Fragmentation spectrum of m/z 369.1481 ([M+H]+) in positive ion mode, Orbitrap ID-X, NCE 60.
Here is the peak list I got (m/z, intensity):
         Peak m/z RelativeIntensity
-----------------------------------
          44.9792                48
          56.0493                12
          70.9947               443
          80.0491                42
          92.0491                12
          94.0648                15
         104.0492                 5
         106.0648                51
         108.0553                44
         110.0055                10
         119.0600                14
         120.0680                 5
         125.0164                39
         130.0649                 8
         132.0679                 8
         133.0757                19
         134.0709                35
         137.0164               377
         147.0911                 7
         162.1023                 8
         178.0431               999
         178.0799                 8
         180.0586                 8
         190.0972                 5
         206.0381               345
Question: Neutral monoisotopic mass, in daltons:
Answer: 368.1419
Question: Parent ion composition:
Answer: C18H21N6OS+
Question: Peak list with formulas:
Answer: 206.0381 C9H8N3OS+, 178.0431 C8H8N3S+, 137.0164 C6H5N2S+, 134.0709 C7H8N3+, 125.0164 C5H5N2S+, 106.0648 C7H8N+, 80.0491 C5H6N+
Question: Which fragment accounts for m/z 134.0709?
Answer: C7H8N3+
Question: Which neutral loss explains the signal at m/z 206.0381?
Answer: C9H13N3
Question: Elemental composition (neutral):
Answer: C18H20N6OS
Question: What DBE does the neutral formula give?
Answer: 12
Question: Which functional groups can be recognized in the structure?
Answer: amide; secondary amine; pyridine; piperazine; pyrazole; thiazole
Question: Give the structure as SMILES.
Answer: Cc1nc(-c2cnn(C)c2)sc1C(=O)N1CCNCC1c1cccnc1
